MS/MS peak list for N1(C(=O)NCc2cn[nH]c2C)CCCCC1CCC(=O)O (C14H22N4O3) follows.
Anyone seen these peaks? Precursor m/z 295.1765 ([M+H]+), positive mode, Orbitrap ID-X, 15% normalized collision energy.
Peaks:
{{140.1069, 1.00}; {213.1235, 0.47}; {158.1175, 0.22}; {83.0603, 0.21}; {184.0969, 0.04}; {295.1767, 0.04}; {201.1234, 0.03}; {195.1128, 0.02}}
